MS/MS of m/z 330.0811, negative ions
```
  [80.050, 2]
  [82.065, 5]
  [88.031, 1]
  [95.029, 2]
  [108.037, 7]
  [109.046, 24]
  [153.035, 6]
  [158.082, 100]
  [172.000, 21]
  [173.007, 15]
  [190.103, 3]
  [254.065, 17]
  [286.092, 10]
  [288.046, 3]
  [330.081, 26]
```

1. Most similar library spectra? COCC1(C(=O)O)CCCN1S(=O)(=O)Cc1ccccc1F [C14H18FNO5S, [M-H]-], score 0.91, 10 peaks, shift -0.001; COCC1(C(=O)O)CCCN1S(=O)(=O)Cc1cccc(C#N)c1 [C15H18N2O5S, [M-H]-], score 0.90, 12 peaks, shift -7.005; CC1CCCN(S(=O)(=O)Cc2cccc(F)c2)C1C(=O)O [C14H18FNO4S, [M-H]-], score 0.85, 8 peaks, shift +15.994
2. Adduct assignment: [M-H]-
3. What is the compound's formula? C14H18FNO5S
4. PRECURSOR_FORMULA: C14H17FNO5S-
5. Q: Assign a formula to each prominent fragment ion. 172.000 C7H5FO2S-, 158.082 C7H12NO3-, 109.046 C7H6F-
6. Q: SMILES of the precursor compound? COCC1(C(=O)O)CCCN1S(=O)(=O)Cc1cccc(F)c1
7. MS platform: Bruker timsTOF Pro 2
8. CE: 20/40/60 eV combined
9. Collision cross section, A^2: 179.3
